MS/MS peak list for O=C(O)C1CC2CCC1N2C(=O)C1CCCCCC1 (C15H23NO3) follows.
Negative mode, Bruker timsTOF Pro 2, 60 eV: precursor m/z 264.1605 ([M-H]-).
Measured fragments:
strong (>30%): 140.072 166.124
medium (5-30%): 122.061 123.082 139.114 140.108
weak (<5%): 71.014
Ion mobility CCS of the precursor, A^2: 167.2
